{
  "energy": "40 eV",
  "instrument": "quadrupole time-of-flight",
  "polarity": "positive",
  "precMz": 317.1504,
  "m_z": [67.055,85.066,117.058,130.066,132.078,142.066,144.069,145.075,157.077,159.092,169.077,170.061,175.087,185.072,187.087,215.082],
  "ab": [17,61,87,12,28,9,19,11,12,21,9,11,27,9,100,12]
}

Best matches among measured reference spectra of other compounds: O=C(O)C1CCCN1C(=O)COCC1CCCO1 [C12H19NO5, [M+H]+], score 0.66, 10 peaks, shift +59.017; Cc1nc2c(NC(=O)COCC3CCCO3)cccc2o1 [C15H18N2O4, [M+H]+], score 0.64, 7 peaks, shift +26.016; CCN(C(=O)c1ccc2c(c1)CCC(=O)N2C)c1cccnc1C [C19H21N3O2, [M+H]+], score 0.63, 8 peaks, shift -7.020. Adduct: [M+H]+. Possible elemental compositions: C17H20N2O4 (+2.6 ppm), C15H22F2N2OS (+3.3 ppm), C12H20F4N2O3 (+6.7 ppm), C17H23ClF2O (+8.1 ppm); 45 CHNOPSFCl formulas within 10 ppm. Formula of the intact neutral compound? C17H20N2O4. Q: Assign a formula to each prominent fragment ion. 187.087 C11H11N2O+; 175.087 C10H11N2O+; 132.078 C6H12O3+; 117.058 C8H7N+; 85.066 C5H9O+. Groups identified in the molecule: amide; benzene ring. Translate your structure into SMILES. Cc1cnc(-c2ccccc2NC(=O)COCC2CCCO2)o1.
